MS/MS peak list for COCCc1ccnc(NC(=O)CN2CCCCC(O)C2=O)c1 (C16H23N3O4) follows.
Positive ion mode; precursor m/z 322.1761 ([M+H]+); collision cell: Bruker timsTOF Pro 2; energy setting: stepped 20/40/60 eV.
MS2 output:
70.066 98 C4H8N+
85.065 182 C5H9O+
96.081 33 C6H10N+
104.050 39 C7H6N+
108.069 77 C6H8N2+
114.092 999 C6H12NO+
121.076 360 C7H9N2+
142.087 694 C7H12NO2+
153.103 748 C8H13N2O+
161.071 32 C9H9N2O+
170.082 955 C8H12NO3+
304.166 732 C16H22N3O3+
322.176 431 C16H24N3O4+
Ion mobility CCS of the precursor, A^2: 179.7
